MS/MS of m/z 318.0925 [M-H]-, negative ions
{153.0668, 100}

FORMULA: C15H17N3O3S
RDBE: 9
GROUPS: amide; methoxy; benzene ring
SMILES: COc1ccc(-c2nsc(NC(=O)COCC3CC3)n2)cc1
NAME: 2-(cyclopropylmethoxy)-N-[3-(4-methoxyphenyl)-1,2,4-thiadiazol-5-yl]acetamide
INSTRUMENT: Bruker timsTOF Pro 2
COLLISION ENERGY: 40 eV
CCS: 182.6
